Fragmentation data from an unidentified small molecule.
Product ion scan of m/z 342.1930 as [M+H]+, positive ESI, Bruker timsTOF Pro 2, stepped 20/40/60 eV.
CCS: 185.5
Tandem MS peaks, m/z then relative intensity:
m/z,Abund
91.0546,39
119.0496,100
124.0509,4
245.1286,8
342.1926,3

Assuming [M+H]+, what neutral mass results? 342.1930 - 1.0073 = 341.1857 Da.
Mass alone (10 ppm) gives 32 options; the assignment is C18H23N5O2, error +1.6 ppm, RDBE 10.
Fragments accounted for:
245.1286 C14H17N2O2+, loss of C4H7N3
124.0509 C5H6N3O+, loss of C13H18N2O
119.0496 C8H7O+, loss of C10H17N5O
91.0546 C7H7+, loss of C11H17N5O2
Which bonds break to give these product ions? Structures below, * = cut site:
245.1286 *C(=O)N1CCC(NC(=O)c2ccccc2C)CC1
124.0509 *C(=O)Nc1cnn(C)c1
119.0496 *C(=O)c1ccccc1C
91.0546 *c1ccccc1C
This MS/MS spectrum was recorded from Cc1ccccc1C(=O)NC1CCN(C(=O)Nc2cnn(C)c2)CC1, which has the formula C18H23N5O2.
